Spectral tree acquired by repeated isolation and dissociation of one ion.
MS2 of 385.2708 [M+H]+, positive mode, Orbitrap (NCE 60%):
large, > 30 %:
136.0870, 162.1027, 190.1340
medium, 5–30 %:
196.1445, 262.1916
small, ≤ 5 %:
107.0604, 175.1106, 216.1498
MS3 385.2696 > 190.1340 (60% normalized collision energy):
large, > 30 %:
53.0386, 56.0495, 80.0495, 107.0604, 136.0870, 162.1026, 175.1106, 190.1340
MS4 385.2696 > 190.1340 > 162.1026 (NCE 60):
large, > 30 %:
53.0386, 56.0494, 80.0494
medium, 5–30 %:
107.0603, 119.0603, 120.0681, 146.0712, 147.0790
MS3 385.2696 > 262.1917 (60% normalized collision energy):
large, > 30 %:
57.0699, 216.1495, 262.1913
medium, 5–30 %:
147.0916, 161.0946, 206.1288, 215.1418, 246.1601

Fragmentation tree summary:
C21H33N6O+ -(C10H17N3O)-> C11H16N3+ -(C2H4)-> C9H12N3+
C21H33N6O+ -(C6H9N3)-> C15H24N3O+
{"formula": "C21H32N6O", "smiles": "CCc1cc(N2CCCC(Nc3cc(COC)nc(C(C)(C)C)n3)C2)ncn1", "name": "2-tert-butyl-N-[1-(6-ethylpyrimidin-4-yl)piperidin-3-yl]-6-(methoxymethyl)pyrimidin-4-amine"}
